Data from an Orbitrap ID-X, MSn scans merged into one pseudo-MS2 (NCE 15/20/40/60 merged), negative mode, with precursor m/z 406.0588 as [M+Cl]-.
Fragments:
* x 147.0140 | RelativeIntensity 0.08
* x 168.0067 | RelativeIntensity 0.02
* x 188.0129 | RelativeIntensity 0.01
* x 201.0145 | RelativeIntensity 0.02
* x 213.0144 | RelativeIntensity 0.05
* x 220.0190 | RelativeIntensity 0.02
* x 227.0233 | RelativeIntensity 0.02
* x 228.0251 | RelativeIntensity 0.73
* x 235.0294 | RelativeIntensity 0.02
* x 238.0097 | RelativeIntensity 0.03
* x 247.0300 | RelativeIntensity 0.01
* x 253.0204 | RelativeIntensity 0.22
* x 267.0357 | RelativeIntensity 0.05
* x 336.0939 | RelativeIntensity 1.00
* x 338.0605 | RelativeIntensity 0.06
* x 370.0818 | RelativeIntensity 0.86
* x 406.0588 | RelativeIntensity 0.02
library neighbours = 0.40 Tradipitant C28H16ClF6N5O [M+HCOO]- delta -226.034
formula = C14H15F6N3S
smiles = FC(F)(F)c1cc(NC(=S)NCC2CCCN2)cc(C(F)(F)F)c1
